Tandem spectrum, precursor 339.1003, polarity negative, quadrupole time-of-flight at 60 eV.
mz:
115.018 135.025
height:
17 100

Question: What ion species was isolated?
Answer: [M+HCOO]-
Question: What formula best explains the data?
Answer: C14H15FN2O4
Question: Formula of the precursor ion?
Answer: C15H16FN2O6-
Question: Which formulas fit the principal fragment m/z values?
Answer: 135.025 C8H4FO-, 115.018 C8H3O-
Question: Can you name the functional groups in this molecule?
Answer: ester; urea; benzene ring; furan; aryl fluoride
Question: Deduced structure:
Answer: CCNC(=O)NCCOC(=O)c1cc2cc(F)ccc2o1
